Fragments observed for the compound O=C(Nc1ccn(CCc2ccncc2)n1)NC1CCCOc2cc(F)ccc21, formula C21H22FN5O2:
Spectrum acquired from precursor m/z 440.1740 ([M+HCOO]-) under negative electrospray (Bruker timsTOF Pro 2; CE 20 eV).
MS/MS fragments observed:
- 394.169 | 100 = C21H21FN5O2-
- 289.112 | 29 = C14H14FN4O2-
- 206.062 | 23 = C11H9FNO2-
- 111.025 | 3 = C6H4FO-
- 187.098 | 3
- 82.041 | 2 = C3H4N3-
- 108.020 | 2 = C4H2N3O-
